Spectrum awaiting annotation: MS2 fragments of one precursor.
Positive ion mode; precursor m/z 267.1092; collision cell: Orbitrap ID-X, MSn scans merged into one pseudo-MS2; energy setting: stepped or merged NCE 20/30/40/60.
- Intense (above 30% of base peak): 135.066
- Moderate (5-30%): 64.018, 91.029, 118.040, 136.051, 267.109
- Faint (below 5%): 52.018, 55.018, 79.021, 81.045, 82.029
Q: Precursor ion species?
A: [M+H]+
Q: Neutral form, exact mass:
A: 266.1015
Q: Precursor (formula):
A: C11H15N4O4+
Q: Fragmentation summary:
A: 135.066 C6H7N4+, 118.040 C6H4N3+
Q: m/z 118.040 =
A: C6H4N3+
Q: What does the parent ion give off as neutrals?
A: C5H8O4 (an anhydropentose) to 135.066
Q: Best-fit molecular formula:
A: C11H14N4O4
Q: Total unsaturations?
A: 7
Q: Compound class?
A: Nucleosides, nucleotides, and analogues / Imidazole4,5-cpyridine ribonucleosides and ribonucleotides
Q: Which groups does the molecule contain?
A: alcohol; pyridine; imidazole
Q: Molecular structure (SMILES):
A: Nc1nccc2c1ncn2C1OC(CO)C(O)C1O
